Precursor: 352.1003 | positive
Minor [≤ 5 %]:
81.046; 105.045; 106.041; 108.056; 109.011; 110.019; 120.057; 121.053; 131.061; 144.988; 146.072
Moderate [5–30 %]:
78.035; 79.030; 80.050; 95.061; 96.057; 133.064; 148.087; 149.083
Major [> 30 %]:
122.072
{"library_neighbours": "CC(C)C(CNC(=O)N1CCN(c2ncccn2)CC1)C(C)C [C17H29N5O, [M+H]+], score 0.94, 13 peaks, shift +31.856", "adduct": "[M+H]+", "formula": "C15H18ClN5OS", "fragments": "148.087 C8H10N3+; 122.072 C6H8N3+; 96.057 C4H6N3+; 95.061 C5H7N2+; 81.046 C4H5N2+; 80.050 C5H6N+; 79.030 C4H3N2+; 78.035 C5H4N+", "smiles": "O=C(NCCc1ccc(Cl)s1)N1CCN(c2ncccn2)CC1", "instrument": "Bruker timsTOF Pro 2", "collision_energy": "60 eV", "ccs": "170.6"}
